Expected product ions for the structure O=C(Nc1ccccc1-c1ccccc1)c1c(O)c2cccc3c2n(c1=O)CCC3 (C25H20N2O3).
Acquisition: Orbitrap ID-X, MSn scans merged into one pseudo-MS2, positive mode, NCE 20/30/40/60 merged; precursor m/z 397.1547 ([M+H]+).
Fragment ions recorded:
65.0385 4
93.0572 7
132.0443 22
132.0806 8
152.0619 33
153.0697 19
160.0755 15
169.0885 4
170.0964 100
228.0654 36
397.1546 4
